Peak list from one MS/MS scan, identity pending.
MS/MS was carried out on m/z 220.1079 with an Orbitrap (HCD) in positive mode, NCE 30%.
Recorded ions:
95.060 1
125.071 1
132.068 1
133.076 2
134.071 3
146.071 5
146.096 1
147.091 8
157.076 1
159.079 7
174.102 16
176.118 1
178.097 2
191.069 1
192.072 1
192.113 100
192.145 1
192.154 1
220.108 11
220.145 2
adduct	[M+H]+
fragments	192.113 C10H14N3O+, 174.102 C10H12N3+, 159.079 C9H9N3+
formula	C11H13N3O2
groups	carboxylic acid, pyrazole, pyrimidine
smiles	Cc1cc(C(=O)O)nc2c(C(C)C)cnn12
